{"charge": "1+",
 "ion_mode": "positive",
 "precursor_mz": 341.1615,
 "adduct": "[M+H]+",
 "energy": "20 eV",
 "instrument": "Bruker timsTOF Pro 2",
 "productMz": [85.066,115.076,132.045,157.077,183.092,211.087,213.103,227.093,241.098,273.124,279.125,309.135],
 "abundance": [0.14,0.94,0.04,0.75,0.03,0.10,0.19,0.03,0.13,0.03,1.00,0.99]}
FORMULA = C18H20N4O3
SMILES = COC1(c2noc(C(c3ccccc3)n3cccn3)n2)CCOCC1
